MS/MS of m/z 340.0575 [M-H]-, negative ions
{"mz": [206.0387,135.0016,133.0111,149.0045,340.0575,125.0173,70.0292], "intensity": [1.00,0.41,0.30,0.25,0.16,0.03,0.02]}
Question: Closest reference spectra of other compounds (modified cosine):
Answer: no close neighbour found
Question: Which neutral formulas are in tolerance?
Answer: C13H15ClF3NO4 (+1.8 ppm), C10H12FN9S2 (+1.9 ppm), C17H9F6N (+2.5 ppm), C17H15N3OS2 (-2.6 ppm), C10H20N3O4PS2 (+4.4 ppm); 51 CHNOPSFCl formulas within 5 ppm
Question: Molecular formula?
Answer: C17H15N3OS2
Question: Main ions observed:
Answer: 206.0387 C9H8N3OS-, 149.0045 C6H3N3S-, 135.0016 C6H3N2S-, 133.0111 C8H5S-
Question: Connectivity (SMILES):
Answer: n1c(NCC(C)(O)c2cc3ccccc3s2)sc2ccncc12
Question: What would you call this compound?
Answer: 2-(1-benzothiophen-2-yl)-1-({[1,3]thiazolo[4,5-c]pyridin-2-yl}amino)propan-2-ol
Question: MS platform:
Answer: Orbitrap ID-X
Question: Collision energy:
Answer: stepped or merged NCE 20/30/60
